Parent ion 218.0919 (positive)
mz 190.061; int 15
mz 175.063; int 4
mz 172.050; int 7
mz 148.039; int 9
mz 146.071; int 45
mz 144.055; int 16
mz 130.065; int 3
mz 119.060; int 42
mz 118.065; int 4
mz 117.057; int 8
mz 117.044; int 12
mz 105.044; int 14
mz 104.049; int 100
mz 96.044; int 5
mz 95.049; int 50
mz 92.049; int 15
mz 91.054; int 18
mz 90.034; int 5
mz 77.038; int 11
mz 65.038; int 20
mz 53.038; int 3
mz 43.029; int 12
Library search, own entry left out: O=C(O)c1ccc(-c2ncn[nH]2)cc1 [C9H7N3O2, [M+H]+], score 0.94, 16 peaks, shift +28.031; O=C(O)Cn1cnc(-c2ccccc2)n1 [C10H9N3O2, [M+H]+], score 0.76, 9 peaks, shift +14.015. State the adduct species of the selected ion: [M+H]+. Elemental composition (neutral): C11H11N3O2. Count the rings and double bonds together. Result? 8. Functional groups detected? carboxylic acid, benzene ring. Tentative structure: CCn1cnnc1-c1ccc(C(=O)O)cc1. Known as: 4-(4-ethyl-4H-1,2,4-triazol-3-yl)benzoic acid. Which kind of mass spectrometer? Orbitrap ID-X. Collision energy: NCE 60.
